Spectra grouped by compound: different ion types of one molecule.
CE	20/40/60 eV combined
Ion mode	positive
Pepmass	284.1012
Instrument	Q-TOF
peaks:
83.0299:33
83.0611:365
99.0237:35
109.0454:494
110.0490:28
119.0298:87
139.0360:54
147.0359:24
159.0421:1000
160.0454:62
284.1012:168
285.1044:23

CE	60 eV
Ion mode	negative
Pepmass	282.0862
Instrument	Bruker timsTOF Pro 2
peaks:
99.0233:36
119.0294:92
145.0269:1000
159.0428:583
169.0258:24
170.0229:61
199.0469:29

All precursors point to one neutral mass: 283.0939 from 284.1012 as [M+H]+; 283.0935 from 282.0862 as [M-H]-.
Which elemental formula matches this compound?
C13H12F3N3O
Propose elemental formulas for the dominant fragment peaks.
from the [M+H]+ precursor, 159.0421 C8H6F3+, 109.0454 C7H6F+, 83.0611 C4H7N2+
SMILES:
FC(F)(F)c1cccc(CNc2nc(C3CC3)no2)c1
What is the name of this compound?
3-cyclopropyl-N-{[3-(trifluoromethyl)phenyl]methyl}-1,2,4-oxadiazol-5-amine
